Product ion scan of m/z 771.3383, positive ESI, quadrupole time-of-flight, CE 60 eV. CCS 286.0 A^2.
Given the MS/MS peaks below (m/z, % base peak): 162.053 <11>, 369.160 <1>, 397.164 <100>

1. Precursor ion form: [2M+Na]+
2. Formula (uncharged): C22H22N4O2
3. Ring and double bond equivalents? 14
4. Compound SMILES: O=C(c1cn(C2CCOC2)nn1)N1CCc2ccc(-c3ccccc3)cc2C1
